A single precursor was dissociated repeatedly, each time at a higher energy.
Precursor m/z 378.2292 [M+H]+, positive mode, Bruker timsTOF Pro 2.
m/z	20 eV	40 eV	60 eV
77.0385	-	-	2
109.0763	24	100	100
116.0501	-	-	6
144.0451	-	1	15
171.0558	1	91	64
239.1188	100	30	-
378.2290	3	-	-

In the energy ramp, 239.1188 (C15H15N2O+) starts as the base peak and 109.0763 (C6H9N2+) ends as it.
formula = C22H27N5O
smiles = Cc1c(CN(C)C(=O)c2cnn(C3CCCC3)c2-c2ccccc2)cnn1C
